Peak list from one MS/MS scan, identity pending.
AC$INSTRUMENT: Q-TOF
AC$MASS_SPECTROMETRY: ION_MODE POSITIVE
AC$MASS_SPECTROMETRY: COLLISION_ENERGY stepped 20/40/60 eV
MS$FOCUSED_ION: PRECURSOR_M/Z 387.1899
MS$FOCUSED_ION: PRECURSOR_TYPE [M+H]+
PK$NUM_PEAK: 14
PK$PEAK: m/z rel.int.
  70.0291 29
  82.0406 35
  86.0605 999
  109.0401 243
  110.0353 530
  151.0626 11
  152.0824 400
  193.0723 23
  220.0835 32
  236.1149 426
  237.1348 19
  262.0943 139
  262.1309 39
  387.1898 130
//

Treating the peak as [M+H]+ leaves a neutral of 387.1899 - 1.0073 = 386.1826 Da.
Elemental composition C17H22N8O3 (+2.9 ppm, RDBE 11), picked from 85 formulas within 10 ppm.
How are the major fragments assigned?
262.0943 C11H12N5O3+, loss of C6H11N3
236.1149 C10H14N5O2+, loss of C7H9N3O
152.0824 C7H10N3O+, loss of C10H13N5O2
110.0353 C4H4N3O+, loss of C13H19N5O2
109.0401 C5H5N2O+, loss of C12H18N6O2
86.0605 C4H8NO+, loss of C13H15N7O2
82.0406 C3H4N3+, loss of C14H19N5O3
Here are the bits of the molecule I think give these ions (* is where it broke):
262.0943 *C(=O)N1CCOCC1c1noc(-c2cnn(C)c2)n1
236.1149 *N1CCOCC1c1noc(-c2cnn(C)c2)n1
152.0824 *C(=O)Nc1ccn(C(C)C)n1
110.0353 *C(=O)Nc1ccn(*)n1
It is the C17H22N8O3 compound drawn as CC(C)n1ccc(NC(=O)N2CCOCC2c2noc(-c3cnn(C)c3)n2)n1.
